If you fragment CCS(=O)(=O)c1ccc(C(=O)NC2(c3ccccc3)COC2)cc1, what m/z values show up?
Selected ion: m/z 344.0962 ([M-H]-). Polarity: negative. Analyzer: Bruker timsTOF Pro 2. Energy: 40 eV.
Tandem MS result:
93.0017: 13 C2H5O2S-
118.0421: 4 C8H6O-
139.9938: 55 C6H4O2S-
154.0098: 37 C7H6O2S-
169.0331: 100 C8H9O2S-
183.0488: 14
206.0614: 5 C14H8NO-
211.0435: 30
221.0846: 18
222.0555: 3
314.0856: 4 C17H16NO3S-
CCS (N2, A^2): 186.4
